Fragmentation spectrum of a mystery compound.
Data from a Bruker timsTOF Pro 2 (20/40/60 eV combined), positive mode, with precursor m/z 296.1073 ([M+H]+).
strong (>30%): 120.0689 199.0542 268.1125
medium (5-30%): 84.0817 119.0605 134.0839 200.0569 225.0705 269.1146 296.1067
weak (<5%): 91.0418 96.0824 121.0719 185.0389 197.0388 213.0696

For [M+H]+ the neutral molecule weighs 296.1073 - 1.0073 = 295.1000.
We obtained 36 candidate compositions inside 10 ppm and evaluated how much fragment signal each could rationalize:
C11H11F2N7O +2.4 ppm, 97%
C13H17N3O3S +3.3 ppm, 97%
C11H19FNO5P +5.2 ppm, 93%
C8H18ClN7OS +6.2 ppm, 95%
C10H15F2N3O5 +6.9 ppm, 95%
Spectrum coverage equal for C13H17N3O3S and C11H11F2N7O. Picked C13H17N3O3S, +3.3 ppm, RDBE 7.
Diagnostic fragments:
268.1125 C12H18N3O2S+, loss of carbon monoxide (CO)
225.0705 C10H13N2O2S+, loss of C3H5NO
199.0542 C8H11N2O2S+, loss of C5H7NO
134.0839 C8H10N2+, loss of C5H8NO3S
120.0689 C7H8N2+, loss of C6H10NO3S
119.0605 C7H7N2+, loss of C6H11NO3S
84.0817 C5H10N+, loss of C8H8N2O3S
Q: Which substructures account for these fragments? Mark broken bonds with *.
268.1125 *CN(CCN(*)C1CC1)c1ccc(S(C)(=O)=O)cn1
84.0817 *CCN(*)C1CC1
The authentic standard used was 1-cyclopropyl-4-(5-methanesulfonylpyridin-2-yl)piperazin-2-one, C13H17N3O3S, SMILES CS(=O)(=O)c1ccc(N2CCN(C3CC3)C(=O)C2)nc1.
